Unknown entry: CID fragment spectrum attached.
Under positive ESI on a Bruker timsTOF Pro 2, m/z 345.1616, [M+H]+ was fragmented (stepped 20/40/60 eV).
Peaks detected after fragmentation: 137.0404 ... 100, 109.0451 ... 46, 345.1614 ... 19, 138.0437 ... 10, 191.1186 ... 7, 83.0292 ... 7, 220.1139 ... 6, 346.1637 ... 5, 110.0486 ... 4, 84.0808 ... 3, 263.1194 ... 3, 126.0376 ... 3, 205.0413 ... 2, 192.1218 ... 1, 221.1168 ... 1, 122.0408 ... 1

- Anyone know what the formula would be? C19H21FN2O3
- Annotation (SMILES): O=C(c1ccc(F)c(C)c1)N1CCC(NC(=O)c2ccc(C)o2)CC1
